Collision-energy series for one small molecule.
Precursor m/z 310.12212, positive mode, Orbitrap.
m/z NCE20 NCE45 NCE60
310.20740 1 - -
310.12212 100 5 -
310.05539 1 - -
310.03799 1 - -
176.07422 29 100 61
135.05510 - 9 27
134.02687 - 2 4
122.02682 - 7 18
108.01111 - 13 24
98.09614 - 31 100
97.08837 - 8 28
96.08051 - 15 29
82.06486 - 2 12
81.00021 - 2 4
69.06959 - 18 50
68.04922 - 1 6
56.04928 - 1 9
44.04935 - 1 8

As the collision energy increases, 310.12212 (C14H20N3O3S+) gives way to 98.09614 (C6H12N+) as the dominant ion.
Q: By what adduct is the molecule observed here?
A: [M+H]+
Q: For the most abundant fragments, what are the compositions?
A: 176.07422 C7H14NO2S+; 135.05510 C7H7N2O+; 122.02682 C3H8NO2S+; 108.01111 C2H6NO2S+; 98.09614 C6H12N+; 97.08837 C6H11N+; 96.08051 C6H10N+; 82.06486 C5H8N+
Q: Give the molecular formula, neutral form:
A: C14H19N3O3S
Q: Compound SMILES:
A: CS(=O)(=O)N1CCC(CNc2nc3ccccc3o2)CC1
